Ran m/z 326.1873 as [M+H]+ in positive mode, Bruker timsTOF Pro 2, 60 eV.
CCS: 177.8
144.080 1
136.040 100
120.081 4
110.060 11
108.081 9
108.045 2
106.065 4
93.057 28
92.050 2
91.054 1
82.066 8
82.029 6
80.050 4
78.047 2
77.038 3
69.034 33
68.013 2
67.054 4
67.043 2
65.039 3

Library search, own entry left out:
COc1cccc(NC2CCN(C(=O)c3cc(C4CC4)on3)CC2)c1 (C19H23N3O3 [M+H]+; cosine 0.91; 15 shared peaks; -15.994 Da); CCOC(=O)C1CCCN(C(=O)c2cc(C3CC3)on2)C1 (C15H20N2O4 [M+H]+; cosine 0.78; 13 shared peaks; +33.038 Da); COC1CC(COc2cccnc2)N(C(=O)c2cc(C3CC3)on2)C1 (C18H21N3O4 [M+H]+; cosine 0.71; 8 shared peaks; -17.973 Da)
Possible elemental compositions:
C9H24FN9OS (-2.6 ppm), C10H25FN7O2P (+2.7 ppm), C19H23N3O2 (+3.1 ppm), C11H27N5O4S (+5.1 ppm), C16H27N3O2S (-7.3 ppm); 27 CHNOPSFCl formulas within 10 ppm
Formula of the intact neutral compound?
C19H23N3O2
Identify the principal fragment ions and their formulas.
136.040 C7H6NO2+, 110.060 C6H8NO+, 108.081 C7H10N+, 93.057 C6H7N+, 69.034 C4H5O+
Lost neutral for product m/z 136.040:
C12H18N2
Predicted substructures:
amide, aniline nitrogen, benzene ring, piperidine
In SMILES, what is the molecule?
CN(c1ccccc1)C1CCN(C(=O)c2cc(C3CC3)on2)CC1
